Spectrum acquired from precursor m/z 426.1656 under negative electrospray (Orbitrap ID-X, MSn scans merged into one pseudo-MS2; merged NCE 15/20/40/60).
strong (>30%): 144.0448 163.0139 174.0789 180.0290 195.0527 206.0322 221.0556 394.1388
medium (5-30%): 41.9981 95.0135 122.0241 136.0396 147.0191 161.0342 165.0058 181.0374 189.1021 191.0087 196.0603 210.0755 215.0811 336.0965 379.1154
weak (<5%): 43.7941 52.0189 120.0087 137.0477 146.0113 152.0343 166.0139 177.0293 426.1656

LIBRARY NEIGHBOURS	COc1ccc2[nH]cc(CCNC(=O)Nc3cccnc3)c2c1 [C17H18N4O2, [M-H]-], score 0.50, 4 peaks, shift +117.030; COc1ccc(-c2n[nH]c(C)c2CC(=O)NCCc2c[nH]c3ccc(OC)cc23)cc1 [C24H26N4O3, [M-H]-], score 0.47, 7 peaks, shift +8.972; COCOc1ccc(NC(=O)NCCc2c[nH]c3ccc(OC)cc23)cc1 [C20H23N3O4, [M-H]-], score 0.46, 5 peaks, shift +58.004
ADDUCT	[M-H]-
FORMULA	C22H25N3O6
DIAGNOSTIC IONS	41.9981 = cyanate
CLASS	Benzenoids > Benzene and substituted derivatives > Benzoic acids and derivatives
GROUPS	ester; methoxy; urea; benzene ring; indole
SMILES	COC(=O)c1cc(OC)c(OC)cc1NC(=O)NCCc1c[nH]c2ccc(OC)cc12
